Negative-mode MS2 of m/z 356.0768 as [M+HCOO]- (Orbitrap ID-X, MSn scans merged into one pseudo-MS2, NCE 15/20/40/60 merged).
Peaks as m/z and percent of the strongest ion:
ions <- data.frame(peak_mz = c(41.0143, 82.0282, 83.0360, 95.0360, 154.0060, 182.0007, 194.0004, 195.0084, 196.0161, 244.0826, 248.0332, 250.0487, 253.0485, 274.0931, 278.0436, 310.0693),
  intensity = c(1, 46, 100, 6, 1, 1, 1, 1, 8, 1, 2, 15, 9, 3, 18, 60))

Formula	C12H14ClN5O3
Smiles	COc1cc(CNc2ncn[nH]2)cc(Cl)c1OCC(N)=O
